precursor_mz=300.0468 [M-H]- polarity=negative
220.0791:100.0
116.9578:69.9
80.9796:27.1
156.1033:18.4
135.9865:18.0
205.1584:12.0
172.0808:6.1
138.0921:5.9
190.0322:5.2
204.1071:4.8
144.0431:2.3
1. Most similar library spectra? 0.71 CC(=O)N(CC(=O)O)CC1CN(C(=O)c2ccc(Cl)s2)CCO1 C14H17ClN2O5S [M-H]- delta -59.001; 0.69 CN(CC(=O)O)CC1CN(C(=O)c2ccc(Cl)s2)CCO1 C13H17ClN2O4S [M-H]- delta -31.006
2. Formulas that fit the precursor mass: C13H16ClNO3S (+0.4 ppm), C7H17ClN5O2PS (+3.9 ppm), C8H11ClF3N5O2 (-4.2 ppm); 52 CHNOPSFCl formulas within 10 ppm
3. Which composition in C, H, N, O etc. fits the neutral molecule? C13H16ClNO3S
4. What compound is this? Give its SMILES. O=C(O)CCC1CCCN(C(=O)c2ccc(Cl)s2)C1
5. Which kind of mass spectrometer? Bruker timsTOF Pro 2
6. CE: 40 eV
7. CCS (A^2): 178.4
